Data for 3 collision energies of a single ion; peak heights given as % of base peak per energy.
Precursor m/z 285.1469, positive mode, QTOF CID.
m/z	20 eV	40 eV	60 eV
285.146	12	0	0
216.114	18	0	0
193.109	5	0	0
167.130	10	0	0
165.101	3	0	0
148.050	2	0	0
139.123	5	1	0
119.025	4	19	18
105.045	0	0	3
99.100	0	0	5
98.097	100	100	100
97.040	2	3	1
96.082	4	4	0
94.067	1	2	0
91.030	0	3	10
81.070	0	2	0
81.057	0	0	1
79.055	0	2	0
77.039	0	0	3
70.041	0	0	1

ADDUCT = [M+H]+
FRAGMENTS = 216.114 C12H14N3O+; 167.130 C8H15N4+; 119.025 C6H3N2O+; 98.097 C6H12N+; 91.030 C5H3N2+
FORMULA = C14H16N6O
SMILES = N#Cc1c[nH]c(C(=O)N2CCC(Cn3ccnn3)CC2)c1
